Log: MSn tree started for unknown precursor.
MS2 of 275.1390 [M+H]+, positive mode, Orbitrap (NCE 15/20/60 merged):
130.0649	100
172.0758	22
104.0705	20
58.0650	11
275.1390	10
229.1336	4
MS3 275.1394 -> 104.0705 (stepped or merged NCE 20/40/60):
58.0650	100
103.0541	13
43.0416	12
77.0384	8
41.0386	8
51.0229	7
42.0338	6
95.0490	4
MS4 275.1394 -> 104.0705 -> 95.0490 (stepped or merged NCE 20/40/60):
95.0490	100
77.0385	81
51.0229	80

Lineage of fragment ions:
C15H19N2O3+ -(C11H9NO)-> C4H10NO2+
FORMULA: C15H18N2O3
SMILES: CCC(NC(=O)CCc1c[nH]c2ccccc12)C(=O)O
NAME: 2-{[3-(1H-indol-3-yl)propanoyl]amino}butanoic acid
